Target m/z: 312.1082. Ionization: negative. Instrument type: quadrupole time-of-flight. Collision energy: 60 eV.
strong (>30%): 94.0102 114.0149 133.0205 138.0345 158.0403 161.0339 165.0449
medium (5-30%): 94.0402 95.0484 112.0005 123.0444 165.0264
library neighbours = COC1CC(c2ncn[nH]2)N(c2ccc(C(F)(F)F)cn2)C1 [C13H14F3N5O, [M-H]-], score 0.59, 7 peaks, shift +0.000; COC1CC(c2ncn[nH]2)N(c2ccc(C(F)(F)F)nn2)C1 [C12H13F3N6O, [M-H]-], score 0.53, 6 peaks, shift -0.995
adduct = [M-H]-
candidate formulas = C13H14F3N5O (+1.4 ppm), C12H18F3NO5 (+5.7 ppm), C12H24FNO3S2 (-8.6 ppm); 38 CHNOPSFCl formulas within 10 ppm
formula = C13H14F3N5O
precursor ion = C13H13F3N5O-
smiles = c1(N2CC(OC)C(c3c[nH]nn3)C2)ccc(C(F)(F)F)cn1
name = 2-[(3S,4S)-3-methoxy-4-(1H-1,2,3-triazol-4-yl)pyrrolidin-1-yl]-5-(trifluoromethyl)pyridine
